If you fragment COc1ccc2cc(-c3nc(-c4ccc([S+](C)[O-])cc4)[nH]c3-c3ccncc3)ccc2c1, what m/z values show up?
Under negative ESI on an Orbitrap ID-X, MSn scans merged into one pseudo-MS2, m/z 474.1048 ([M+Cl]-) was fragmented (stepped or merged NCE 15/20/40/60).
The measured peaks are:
s [over 30%]:
408.079 / 423.103 [C25H17N3O2S-] / 438.126 [C26H20N3O2S-]
m [5 to 30%]:
376.107
w [up to 5%]:
360.112 [C24H14N3O-] / 380.085 / 391.131
